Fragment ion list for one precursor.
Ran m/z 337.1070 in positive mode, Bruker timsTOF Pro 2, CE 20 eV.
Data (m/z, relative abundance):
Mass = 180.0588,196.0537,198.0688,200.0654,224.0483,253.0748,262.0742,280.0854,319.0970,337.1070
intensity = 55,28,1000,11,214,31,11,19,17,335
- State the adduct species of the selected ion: [M+H]+
- Neutral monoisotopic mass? 336.0989
- Write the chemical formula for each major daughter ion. 253.0748 C12H14ClN2O2+; 224.0483 C11H11ClNO2+; 198.0688 C10H13ClNO+; 180.0588 C10H11ClN+
- Suggest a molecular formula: C15H17ClN4O3
- Functional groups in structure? urea, benzene ring, morpholine, aryl chloride
- Proposed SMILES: Cc1nonc1CNC(=O)N1CCOC(c2ccccc2Cl)C1
